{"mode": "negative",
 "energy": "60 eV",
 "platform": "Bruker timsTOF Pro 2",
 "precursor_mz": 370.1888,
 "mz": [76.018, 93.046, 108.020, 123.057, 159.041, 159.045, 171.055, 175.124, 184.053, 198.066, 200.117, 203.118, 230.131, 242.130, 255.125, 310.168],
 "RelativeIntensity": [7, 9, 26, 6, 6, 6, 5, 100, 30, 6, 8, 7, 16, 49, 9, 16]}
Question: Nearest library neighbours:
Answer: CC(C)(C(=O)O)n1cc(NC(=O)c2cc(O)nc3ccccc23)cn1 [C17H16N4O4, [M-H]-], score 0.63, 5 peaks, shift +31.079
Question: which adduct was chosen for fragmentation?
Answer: [M-H]-
Question: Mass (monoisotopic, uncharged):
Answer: 371.1957
Question: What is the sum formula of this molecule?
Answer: C19H25N5O3
Question: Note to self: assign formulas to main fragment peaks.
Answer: 310.168 C17H20N5O-, 175.124 C11H15N2-, 108.020 C4H2N3O-
Question: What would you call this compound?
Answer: 2-{4-[6-(azepan-1-yl)pyridine-3-amido]-1H-pyrazol-1-yl}-2-methylpropanoic acid
Question: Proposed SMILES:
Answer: CC(C)(C(=O)O)n1cc(NC(=O)c2ccc(N3CCCCCC3)nc2)cn1
